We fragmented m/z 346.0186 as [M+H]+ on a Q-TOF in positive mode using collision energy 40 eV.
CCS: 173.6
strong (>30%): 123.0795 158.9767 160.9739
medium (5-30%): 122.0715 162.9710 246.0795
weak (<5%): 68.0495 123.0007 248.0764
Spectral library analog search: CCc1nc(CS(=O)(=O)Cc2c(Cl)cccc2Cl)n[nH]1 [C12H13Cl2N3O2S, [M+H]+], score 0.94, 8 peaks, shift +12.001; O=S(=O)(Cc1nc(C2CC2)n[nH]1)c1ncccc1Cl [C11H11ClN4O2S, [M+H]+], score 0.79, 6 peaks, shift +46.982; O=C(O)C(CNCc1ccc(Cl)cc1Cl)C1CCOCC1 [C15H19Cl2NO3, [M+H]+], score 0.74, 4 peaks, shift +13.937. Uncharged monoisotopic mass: 345.0106. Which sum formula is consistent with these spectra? C13H13Cl2N3O2S. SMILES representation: O=S(=O)(Cc1nc(C2CC2)n[nH]1)Cc1c(Cl)cccc1Cl.
